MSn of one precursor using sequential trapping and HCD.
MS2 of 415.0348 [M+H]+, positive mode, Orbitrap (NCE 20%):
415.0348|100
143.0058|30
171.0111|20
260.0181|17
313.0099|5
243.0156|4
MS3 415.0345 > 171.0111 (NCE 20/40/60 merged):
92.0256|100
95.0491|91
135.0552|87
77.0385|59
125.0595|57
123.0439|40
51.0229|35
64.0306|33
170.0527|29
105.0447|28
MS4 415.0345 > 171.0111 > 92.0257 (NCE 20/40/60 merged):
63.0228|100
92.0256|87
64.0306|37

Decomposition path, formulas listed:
C17H17ClFN2O3S2+ -(C10H10ClFN2S)-> C7H7O3S+ -(CH3O2S)-> C6H4O+
{"formula": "C17H16ClFN2O3S2", "smiles": "c1(OC)ccc(S(=O)(=O)N2CCN=C2SCc2c(F)cccc2Cl)cc1"}
